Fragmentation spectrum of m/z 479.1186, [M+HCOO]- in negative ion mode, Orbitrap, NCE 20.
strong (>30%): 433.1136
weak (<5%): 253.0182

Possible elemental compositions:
C22H21ClF2N2O3 (-1.1 ppm), C10H23F5N6O3S2 (+2.5 ppm), C21H13F3N8 (-2.6 ppm), C21H18F4N4S (+3.6 ppm), C20H26ClF2O4P (-4.9 ppm); 141 CHNOPSFCl formulas within 5 ppm
Which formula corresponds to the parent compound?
C22H21ClF2N2O3
For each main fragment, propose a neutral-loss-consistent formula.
433.1136 C22H20ClF2N2O3-; 253.0182 C11H7ClFN2O2-
Any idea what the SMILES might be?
O=C1C(NC(=O)C2(c3ccc(F)cc3)CCOCC2)CCN1c1ccc(Cl)c(F)c1
Assigned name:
N-[1-(4-chloro-3-fluorophenyl)-2-oxopyrrolidin-3-yl]-4-(4-fluorophenyl)oxane-4-carboxamide
